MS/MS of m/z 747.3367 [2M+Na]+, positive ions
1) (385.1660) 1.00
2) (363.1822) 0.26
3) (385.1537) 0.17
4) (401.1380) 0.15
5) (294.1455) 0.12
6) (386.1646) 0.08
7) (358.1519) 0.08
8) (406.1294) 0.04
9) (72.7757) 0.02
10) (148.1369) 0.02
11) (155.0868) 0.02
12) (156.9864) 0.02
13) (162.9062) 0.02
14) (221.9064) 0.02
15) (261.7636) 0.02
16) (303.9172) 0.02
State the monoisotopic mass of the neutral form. 362.1743. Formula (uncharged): C21H22N4O2. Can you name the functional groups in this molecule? amide; benzene ring; piperidine. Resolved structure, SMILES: O=C(c1ccc(Oc2ccccc2)cc1)N1CCCC(Cn2ccnn2)C1. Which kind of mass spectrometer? Bruker timsTOF Pro 2. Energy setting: 40 eV. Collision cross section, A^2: 267.9.
